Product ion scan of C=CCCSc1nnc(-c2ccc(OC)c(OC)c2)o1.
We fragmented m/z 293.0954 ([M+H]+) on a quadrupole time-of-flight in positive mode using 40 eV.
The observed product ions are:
77.0386 (10), 79.0543 (6), 87.0263 (5), 94.0415 (6), 109.0654 (6), 121.0285 (3), 122.0367 (11), 137.0601 (26), 148.0397 (2), 163.0629 (5), 164.0707 (6), 165.0552 (100), 190.0505 (3), 239.0475 (2)
